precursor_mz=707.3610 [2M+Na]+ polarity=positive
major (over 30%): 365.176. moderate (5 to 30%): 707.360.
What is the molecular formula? C19H23FN4O
Instrument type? Bruker timsTOF Pro 2
CE: 20 eV
CCS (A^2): 279.3
